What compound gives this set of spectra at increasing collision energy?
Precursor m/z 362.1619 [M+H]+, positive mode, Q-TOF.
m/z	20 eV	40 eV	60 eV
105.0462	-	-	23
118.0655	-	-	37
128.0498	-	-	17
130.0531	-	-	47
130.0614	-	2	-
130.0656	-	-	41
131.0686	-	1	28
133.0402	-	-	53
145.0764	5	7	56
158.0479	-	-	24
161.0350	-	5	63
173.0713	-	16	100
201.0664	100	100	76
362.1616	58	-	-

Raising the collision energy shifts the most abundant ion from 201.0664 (C11H9N2O2+) to 173.0713 (C10H9N2O+).
1. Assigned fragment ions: 201.0664 C11H9N2O2+; 173.0713 C10H9N2O+; 161.0350 C8H5N2O2+; 145.0764 C9H9N2+; 133.0402 C7H5N2O+; 130.0656 C9H8N+; 130.0531 C8H6N2+; 128.0498 C9H6N+
2. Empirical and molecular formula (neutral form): C20H19N5O2
3. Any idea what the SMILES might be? c1cc(C)cc2nc(CNC(=O)c3ccc4c(c3)[nH]c(=O)n4C3CC3)[nH]c12
